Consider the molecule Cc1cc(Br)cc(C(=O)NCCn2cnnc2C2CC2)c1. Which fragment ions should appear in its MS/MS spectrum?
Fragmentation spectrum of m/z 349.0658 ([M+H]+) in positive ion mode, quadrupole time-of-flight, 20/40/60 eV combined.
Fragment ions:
"m/z","Int.","Ion"
"89.0385","0.08","C7H5+"
"90.0465","0.20","C7H6+"
"168.9652","0.44","C7H6Br+"
"196.9603","0.60","C8H6BrO+"
"240.0024","1.00","C10H11BrNO+"
